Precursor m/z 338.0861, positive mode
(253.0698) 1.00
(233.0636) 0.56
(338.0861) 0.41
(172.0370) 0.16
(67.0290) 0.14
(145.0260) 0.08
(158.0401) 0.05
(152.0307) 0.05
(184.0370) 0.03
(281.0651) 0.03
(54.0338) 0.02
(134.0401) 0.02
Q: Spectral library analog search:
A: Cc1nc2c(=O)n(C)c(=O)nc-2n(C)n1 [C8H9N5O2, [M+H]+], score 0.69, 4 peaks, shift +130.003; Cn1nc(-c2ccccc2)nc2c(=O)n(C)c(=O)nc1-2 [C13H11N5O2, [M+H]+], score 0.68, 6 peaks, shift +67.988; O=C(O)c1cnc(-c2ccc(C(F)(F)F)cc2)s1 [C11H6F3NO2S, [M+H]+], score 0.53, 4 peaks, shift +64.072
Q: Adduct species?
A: [M+H]+
Q: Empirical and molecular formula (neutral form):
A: C14H10F3N5O2
Q: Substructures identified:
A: benzene ring, pyrimidine, trifluoromethyl
Q: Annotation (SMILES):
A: c1(-c2nc3c(=O)n(C)c(=O)nc-3n(C)n2)ccc(C(F)(F)F)cc1
Q: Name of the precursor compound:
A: Walrycin B
Q: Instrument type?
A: Orbitrap ID-X, MSn scans merged into one pseudo-MS2
Q: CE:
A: NCE 20/40/45/60 merged
